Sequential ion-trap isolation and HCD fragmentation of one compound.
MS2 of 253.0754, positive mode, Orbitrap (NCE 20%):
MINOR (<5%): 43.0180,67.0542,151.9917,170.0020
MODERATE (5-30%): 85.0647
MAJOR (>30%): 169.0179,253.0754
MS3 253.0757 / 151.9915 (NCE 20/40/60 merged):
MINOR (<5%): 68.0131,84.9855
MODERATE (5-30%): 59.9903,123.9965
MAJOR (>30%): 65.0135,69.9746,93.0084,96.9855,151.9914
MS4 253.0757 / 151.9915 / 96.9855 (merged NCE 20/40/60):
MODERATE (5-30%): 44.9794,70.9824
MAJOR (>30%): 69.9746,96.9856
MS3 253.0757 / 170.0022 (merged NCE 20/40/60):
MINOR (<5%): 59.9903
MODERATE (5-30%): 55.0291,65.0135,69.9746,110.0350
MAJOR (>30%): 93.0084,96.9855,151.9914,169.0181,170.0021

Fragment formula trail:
C10H13N4O2S+, minus C5H11NO gives C5H2N3OS+, minus C2HNO gives C3HN2S+
Question: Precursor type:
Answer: [M+H]+
Question: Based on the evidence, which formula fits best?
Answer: C10H12N4O2S
Question: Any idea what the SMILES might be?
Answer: O=c1[nH]c(=S)n(CC2CCCO2)c2nc[nH]c12
